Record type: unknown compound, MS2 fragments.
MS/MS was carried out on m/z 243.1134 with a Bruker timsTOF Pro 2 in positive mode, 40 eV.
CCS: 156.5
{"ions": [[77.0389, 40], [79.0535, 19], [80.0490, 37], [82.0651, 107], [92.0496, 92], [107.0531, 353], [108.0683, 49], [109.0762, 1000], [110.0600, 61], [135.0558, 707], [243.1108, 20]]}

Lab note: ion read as [M+H]+, so M = 243.1134 - 1.0073 = 242.1061 Da.
Of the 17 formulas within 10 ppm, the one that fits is C14H14N2O2 (+2.5 ppm, RDBE 9).
Here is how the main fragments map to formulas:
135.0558 C7H7N2O+, loss of C7H8O
109.0762 C6H9N2+, loss of C8H6O2
108.0683 C6H8N2+, loss of C8H7O2
92.0496 C6H6N+, loss of C8H9NO2
80.0490 C5H6N+, loss of C9H9NO2
77.0389 C6H5+, loss of C8H10N2O2; phenyl
With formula C14H14N2O2, the structure that explains the spectrum is Cc1ccncc1NC(=O)Cc1cccc(O)c1.
Exact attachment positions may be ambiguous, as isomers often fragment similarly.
